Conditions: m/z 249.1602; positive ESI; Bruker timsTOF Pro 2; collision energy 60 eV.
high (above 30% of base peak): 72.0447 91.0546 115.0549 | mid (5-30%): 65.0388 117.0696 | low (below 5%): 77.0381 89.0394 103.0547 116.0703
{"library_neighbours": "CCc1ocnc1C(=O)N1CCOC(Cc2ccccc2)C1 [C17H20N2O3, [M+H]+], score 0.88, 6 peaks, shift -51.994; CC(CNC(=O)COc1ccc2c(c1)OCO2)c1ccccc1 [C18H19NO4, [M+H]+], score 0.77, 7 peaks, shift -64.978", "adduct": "[M+H]+", "formula": "C14H20N2O2", "precursor_ion": "C14H21N2O2+", "fragments": "115.0549 C9H7+, 91.0546 C7H7+, 72.0447 C3H6NO+", "smiles": "CN(C)C(=O)N1CCOC(Cc2ccccc2)C1"}
